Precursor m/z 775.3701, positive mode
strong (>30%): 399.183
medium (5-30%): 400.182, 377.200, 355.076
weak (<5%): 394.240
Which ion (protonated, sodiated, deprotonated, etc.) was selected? [2M+Na]+. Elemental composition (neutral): C19H25FN4O3. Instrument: Bruker timsTOF Pro 2. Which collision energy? 20 eV. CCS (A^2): 252.2.
